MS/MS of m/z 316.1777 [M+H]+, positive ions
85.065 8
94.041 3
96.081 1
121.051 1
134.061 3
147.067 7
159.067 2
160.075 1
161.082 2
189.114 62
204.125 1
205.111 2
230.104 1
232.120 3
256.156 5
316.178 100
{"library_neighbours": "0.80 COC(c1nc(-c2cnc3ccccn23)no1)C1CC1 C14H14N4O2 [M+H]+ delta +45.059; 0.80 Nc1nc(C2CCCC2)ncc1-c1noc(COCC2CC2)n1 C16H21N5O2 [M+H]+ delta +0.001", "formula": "C16H21N5O2", "fragments": "256.156 C14H18N5+; 189.114 C10H13N4+; 85.065 C5H9O+", "smiles": "COC(c1nc(-c2cnc(C3CCCC3)nc2N)no1)C1CC1", "instrument": "Bruker timsTOF Pro 2", "collision_energy": "stepped 20/40/60 eV", "ccs": "183.3"}
